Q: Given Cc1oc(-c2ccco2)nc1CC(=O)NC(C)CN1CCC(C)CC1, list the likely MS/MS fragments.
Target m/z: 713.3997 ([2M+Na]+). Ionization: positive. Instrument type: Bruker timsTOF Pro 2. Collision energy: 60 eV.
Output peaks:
strong (>30%): 368.1953 [C19H27N3NaO3+] 212.0338 [C12H6NO3+]
medium (5-30%): 179.1532 [C11H19N2+] 269.0914 [C15H13N2O3+]
Ion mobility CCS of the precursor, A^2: 268.9
